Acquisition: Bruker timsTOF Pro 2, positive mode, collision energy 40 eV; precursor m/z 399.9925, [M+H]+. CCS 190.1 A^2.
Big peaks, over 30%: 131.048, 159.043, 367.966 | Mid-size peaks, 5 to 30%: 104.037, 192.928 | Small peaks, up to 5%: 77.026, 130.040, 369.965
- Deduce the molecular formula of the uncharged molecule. C15H11Cl2N3O4S
- Top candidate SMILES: Clc1cc(S(=O)(=O)Nc2ccc3[nH]nc(C(=O)OC)c3c2)ccc1Cl
